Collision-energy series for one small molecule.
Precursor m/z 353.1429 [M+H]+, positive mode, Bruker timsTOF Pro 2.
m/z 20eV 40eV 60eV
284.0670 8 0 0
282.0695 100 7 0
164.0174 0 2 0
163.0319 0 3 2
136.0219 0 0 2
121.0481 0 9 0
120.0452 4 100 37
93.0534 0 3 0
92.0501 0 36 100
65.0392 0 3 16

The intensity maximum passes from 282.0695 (C15H12N3OS+) at low energy to 92.0501 (C6H6N+) at high energy.
Fragmentation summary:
282.0695 C15H12N3OS+, 120.0452 C7H6NO+, 92.0501 C6H6N+, 65.0392 C5H5+
So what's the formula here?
C19H20N4OS
Q: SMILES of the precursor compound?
Cc1cnccc1C(=O)Nc1nc2ccc(CN(C)C3CC3)cc2s1
